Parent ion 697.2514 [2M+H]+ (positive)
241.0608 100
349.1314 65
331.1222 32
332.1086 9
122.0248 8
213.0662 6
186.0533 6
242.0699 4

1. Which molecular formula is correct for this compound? C19H16N4O3
2. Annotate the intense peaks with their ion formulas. 349.1314 C19H17N4O3+, 241.0608 C13H9N2O3+, 122.0248 C6H4NO2+
3. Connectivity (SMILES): C(=O)(Nc1cccc(C(=O)NCc2ccccn2)c1)c1ccc(O)nc1
4. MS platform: Bruker timsTOF Pro 2
5. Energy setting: 60 eV
6. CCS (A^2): 234.1
